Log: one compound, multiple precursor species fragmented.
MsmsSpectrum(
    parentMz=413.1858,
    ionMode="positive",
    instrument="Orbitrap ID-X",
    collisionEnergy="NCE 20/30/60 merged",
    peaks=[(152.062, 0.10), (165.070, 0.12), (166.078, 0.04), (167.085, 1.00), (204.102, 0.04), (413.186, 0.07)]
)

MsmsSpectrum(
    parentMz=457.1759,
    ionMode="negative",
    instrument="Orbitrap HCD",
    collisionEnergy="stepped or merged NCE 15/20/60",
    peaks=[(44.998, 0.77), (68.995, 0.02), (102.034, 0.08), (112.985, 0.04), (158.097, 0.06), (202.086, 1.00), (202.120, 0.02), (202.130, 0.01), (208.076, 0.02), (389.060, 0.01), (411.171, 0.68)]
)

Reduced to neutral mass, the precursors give 412.1785 from 413.1858 as [M+H]+; 412.1777 from 457.1759 as [M+HCOO]-.
{"formula": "C26H24N2O3", "fragments": "from the [M+HCOO]- precursor, 411.171 C26H23N2O3-; 202.086 C12H12NO2-; 158.097 C11H12N-; 102.034 C7H4N-; 44.998 CHO2-", "smiles": "O=C1OC2(CCN(C(=O)NC(c3ccccc3)c3ccccc3)CC2)c2ccccc21"}
